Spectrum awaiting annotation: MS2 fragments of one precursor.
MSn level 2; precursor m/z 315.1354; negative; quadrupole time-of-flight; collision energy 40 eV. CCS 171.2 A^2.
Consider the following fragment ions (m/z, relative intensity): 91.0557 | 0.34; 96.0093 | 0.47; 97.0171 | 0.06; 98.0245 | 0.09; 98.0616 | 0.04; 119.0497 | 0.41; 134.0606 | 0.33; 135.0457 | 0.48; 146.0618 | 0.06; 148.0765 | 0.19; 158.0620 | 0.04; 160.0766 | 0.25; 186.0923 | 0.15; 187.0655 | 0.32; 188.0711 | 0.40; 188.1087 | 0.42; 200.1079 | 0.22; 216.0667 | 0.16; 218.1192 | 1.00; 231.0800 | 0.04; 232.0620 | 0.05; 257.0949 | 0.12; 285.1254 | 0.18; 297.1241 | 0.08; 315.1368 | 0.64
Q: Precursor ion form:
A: [M-H]-
Q: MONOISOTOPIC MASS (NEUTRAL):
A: 316.1423
Q: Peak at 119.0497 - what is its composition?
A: C8H7O-
Q: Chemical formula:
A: C17H20N2O4
Q: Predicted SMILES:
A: O=C1CC(Cc2ccc(C(=O)N3CCCC3CO)cc2)C(=O)N1
